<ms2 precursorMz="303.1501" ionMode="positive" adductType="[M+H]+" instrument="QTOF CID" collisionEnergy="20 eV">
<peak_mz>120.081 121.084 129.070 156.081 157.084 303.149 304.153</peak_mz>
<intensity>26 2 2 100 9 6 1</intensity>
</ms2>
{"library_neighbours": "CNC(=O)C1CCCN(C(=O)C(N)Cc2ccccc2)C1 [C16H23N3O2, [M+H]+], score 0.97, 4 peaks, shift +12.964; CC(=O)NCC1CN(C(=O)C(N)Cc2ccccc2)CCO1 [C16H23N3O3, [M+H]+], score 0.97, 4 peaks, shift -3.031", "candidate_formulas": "C17H19FN2O2 (-0.8 ppm), C20H18N2O (+3.0 ppm), C10H16F2N8O (+4.3 ppm), C9H20F2N4O5 (+8.8 ppm); 31 CHNOPSFCl formulas within 10 ppm", "formula": "C20H18N2O", "fragments": "156.081 C11H10N+, 120.081 C8H10N+", "smiles": "O=C(CNc1cccc2ccccc12)N1CCc2ccccc21", "name": "1-(2,3-dihydro-1H-indol-1-yl)-2-[(naphthalen-1-yl)amino]ethan-1-one"}
